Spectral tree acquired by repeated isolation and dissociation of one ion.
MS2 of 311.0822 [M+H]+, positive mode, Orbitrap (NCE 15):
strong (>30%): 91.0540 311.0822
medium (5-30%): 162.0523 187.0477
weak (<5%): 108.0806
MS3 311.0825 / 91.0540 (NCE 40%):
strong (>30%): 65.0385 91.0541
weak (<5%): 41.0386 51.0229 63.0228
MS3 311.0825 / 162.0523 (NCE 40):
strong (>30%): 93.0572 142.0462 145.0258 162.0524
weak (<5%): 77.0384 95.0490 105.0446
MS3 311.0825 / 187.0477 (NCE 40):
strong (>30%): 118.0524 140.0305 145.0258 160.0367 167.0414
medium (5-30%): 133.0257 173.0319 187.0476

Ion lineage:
C15H14F3N2S+, minus C8H7F3N2S gives C7H7+
C15H14F3N2S+, minus C8H7NS gives C7H7F3N+
1. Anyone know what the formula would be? C15H13F3N2S
2. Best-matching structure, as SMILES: FC(F)(F)c1cccc(NC(=S)NCc2ccccc2)c1
